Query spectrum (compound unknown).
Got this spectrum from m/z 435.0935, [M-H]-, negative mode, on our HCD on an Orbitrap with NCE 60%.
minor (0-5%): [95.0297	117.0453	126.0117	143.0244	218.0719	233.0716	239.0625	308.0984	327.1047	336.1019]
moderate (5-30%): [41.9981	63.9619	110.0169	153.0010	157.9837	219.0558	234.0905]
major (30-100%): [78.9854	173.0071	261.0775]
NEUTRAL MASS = 436.1005
FORMULA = C22H17FN4O3S
SMILES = CS(=O)(=O)c1ccc(F)c(C(=O)Nc2ccc(-c3nc(-c4ccccc4)n[nH]3)cc2)c1
